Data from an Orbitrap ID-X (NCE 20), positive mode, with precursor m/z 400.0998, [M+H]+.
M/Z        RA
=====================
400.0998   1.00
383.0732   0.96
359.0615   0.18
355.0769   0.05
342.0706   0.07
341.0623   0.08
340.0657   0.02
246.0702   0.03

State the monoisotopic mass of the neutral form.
399.0921
Precursor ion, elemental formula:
C19H19ClN5OS+
Identify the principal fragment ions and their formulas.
383.0732 C19H16ClN4OS+, 355.0769 C18H16ClN4S+, 341.0623 C17H14ClN4S+, 246.0702 C12H12N3OS+
Annotate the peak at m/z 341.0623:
C17H14ClN4S+
So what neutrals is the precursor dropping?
H3N (ammonia) to 383.0732, CH3NO (formamide (or NH3 + CO)) to 355.0769
From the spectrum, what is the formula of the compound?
C19H18ClN5OS
Sum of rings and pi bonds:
13
Class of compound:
Thienodiazepines
What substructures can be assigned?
amide, benzene ring, thiophene, aryl chloride
Structure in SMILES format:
Cc1sc2c(c1C)C(c1ccc(Cl)cc1)=NC(CC(N)=O)c1nnc(C)n1-2
